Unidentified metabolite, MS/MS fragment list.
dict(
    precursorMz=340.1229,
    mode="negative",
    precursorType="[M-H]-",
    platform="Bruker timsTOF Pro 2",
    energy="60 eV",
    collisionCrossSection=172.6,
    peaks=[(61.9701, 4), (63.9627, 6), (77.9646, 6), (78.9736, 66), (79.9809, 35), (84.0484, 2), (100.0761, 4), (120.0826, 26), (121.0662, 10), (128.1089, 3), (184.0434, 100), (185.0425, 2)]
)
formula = C16H23NO5S
smiles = c1cc(C)c(C(=O)O)c(C)c1S(=O)(=O)NCCCC1(O)CCC1
